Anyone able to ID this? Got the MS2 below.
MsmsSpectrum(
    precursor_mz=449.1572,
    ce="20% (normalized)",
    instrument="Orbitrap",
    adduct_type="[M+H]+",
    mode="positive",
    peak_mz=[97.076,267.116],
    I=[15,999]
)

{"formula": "C20H22F2N6O2S", "smiles": "Cc1ccc(S(=O)(=O)N2CCN(Cc3nnnn3-c3ccc(F)c(F)c3)CC2)c(C)c1"}
